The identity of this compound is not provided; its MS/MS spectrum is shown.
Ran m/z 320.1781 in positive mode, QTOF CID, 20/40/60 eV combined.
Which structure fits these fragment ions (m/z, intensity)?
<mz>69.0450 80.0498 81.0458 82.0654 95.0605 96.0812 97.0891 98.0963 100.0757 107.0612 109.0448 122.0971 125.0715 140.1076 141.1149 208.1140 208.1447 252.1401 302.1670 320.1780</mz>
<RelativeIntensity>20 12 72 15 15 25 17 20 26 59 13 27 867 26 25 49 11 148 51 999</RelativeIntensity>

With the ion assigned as [M+H]+, the free molecule has mass 320.1781 - 1.0073 = 319.1708.
Of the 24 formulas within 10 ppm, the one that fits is C17H22FN3O2 (+3.8 ppm, RDBE 8).
Annotated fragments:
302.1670 C17H21FN3O+, loss of water (H2O)
252.1401 C14H19FNO2+, loss of C3H4N2
208.1140 C12H15FNO+, loss of C5H8N2O
125.0715 C6H9N2O+, loss of C11H14FNO
Substructure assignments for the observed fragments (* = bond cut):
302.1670 *C(CN1CCC(Oc2ccc(F)cc2)CC1)Cn1cccn1
252.1401 *CC(O)CN1CCC(Oc2ccc(F)cc2)CC1
208.1140 *CN1CCC(Oc2ccc(F)cc2)CC1
125.0715 *CC(O)Cn1cccn1
Best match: c1cc(F)ccc1OC1CCN(CC(O)Cn2cccn2)CC1 [C17H22FN3O2]
